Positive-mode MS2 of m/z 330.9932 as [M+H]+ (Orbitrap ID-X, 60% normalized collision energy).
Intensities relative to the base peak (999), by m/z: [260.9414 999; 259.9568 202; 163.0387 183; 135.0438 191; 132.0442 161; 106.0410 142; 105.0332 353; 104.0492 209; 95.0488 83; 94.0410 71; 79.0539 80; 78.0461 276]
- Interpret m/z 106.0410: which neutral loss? C4H6IN2O
- State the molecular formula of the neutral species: C11H11IN2O2
- Best-matching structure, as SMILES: CCc1nnc(-c2ccc(OC)c(I)c2)o1
